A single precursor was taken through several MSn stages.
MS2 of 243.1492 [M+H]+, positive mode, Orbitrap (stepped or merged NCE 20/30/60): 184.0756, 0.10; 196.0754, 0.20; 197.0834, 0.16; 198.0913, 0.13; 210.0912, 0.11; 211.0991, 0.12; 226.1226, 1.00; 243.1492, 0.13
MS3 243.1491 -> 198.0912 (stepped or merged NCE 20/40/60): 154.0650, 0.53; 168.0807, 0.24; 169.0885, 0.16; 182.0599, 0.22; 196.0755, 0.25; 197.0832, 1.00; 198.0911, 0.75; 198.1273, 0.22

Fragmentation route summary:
C15H19N2O+ -(C2H7N)-> C13H12NO+
{"formula": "C15H18N2O", "np_class": "Alkaloids; Pseudoalkaloids", "name": "Huperzine A", "smiles": "c1(=O)ccc2c([nH]1)CC1C=C(C)CC2(N)C1=CC"}
